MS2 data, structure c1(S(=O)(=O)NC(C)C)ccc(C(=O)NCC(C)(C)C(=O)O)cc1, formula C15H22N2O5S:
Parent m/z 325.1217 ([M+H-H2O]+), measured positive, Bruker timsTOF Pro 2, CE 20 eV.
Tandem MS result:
s 30-100%: 226.0541 [C10H12NO3S+]; 297.1274 [C14H21N2O3S+] | m 5-30%: 228.0501; 325.1214 [C15H21N2O4S+] | w 0-5%: 299.1214
CCS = 182.3
